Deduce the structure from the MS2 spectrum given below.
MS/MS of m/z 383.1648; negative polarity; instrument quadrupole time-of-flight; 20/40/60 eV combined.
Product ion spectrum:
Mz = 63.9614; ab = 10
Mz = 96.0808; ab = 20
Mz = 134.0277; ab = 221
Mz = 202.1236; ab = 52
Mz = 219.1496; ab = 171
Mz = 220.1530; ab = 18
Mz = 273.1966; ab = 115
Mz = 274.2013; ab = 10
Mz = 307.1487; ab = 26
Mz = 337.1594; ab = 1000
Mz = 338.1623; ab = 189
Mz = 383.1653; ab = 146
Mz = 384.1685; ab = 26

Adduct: [M+HCOO]-
Formula: C17H26N2O3S
Smiles: CC(C)(C)CC(NC(=O)NCC1CS(=O)(=O)C1)c1ccccc1
